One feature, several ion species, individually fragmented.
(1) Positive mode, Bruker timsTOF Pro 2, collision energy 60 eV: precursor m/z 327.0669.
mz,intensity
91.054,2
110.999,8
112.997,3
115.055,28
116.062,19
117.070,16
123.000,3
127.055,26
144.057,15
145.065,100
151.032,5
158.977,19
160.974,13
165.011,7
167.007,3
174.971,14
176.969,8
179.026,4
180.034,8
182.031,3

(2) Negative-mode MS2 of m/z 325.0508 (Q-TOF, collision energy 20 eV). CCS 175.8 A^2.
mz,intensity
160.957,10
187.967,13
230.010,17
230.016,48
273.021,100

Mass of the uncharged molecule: 326.0596 from 327.0669 as [M+H]+, 326.0581 from 325.0508 as [M-H]-.
Which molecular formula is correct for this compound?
C15H16Cl2N2O2
What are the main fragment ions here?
from the [M+H]+ precursor, 174.971 C7H5Cl2O+; 165.011 C9H6ClO+; 158.977 C7H5Cl2+; 145.065 C10H9O+; 110.999 C6H4Cl+
2D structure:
C#CCCNC(=O)NC1CCCOc2c1ccc(Cl)c2Cl
